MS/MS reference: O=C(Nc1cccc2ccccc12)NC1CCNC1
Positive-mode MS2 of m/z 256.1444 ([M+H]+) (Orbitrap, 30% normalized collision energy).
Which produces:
strong: 87.0913 [C4H11N2+]
medium: 70.0648 [C4H8N+] / 113.0706 [C5H9N2O+]
weak: 144.0804 [C10H10N+]
